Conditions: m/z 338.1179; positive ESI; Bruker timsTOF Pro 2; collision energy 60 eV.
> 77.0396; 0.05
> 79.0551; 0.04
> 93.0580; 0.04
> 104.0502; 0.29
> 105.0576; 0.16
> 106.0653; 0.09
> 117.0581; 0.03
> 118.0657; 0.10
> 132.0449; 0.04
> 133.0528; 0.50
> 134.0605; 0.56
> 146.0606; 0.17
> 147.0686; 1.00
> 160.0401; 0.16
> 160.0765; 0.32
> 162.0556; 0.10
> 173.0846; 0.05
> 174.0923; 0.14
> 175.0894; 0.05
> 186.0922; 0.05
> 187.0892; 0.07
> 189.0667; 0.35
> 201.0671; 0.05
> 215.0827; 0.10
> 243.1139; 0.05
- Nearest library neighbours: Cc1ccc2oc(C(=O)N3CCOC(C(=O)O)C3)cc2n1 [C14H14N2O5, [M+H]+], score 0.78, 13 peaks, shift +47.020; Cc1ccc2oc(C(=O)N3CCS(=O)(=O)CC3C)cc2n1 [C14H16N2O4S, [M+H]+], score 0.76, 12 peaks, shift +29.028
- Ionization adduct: [M+H]+
- Deduce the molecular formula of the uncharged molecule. C15H19N3O4S
- Structure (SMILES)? n1c(C)ccc2oc(C(=O)N3CCCC(S(=O)(=O)NC)C3)cc12
- Give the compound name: N-methyl-1-{5-methylfuro[3,2-b]pyridine-2-carbonyl}piperidine-3-sulfonamide
